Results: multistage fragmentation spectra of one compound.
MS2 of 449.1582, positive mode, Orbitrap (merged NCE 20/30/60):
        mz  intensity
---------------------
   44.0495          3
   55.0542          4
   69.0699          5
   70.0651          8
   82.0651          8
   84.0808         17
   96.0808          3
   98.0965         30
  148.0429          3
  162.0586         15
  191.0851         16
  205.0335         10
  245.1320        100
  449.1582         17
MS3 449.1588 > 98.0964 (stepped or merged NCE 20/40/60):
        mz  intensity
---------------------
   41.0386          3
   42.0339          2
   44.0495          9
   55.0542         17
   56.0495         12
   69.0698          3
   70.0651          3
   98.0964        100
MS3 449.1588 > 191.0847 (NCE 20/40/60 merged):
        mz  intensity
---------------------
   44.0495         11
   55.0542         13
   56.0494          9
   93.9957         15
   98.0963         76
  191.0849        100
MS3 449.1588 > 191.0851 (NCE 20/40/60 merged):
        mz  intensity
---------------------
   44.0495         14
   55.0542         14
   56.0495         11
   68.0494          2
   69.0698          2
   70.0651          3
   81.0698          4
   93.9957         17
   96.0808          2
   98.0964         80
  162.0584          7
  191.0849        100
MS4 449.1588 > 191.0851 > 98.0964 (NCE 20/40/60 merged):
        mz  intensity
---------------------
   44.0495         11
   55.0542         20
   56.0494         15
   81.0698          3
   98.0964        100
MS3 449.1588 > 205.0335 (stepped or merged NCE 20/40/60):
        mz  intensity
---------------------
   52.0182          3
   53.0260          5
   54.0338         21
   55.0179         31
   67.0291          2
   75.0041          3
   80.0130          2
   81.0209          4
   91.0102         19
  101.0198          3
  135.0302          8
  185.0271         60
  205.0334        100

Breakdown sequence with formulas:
C17H24F3N6O3S+ -(C11H12F3N5O3S)-> C6H12N+
C17H24F3N6O3S+ -(C10H9F3N4O)-> C7H15N2O2S+
C17H24F3N6O3S+ -(C11H20N2O2S)-> C6H4F3N4O+
1. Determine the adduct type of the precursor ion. [M+H]+
2. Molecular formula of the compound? C17H23F3N6O3S
3. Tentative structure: O=S(=O)(N1CCCCCC1)N1CCC(COc2ccc3nnc(C(F)(F)F)n3n2)C1
